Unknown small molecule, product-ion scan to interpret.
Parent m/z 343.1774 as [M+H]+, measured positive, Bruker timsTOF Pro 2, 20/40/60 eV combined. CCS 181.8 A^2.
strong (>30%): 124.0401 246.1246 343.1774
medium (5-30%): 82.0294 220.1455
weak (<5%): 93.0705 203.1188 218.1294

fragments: 246.1246 C13H16N3O2+, 124.0401 C6H6NO2+, 82.0294 C4H4NO+
formula: C18H22N4O3
groups: amide, pyrrolidine
smiles: Cc1noc(C)c1C(=O)N1CC2CCCC2(c2nnc(C3CC3)o2)C1
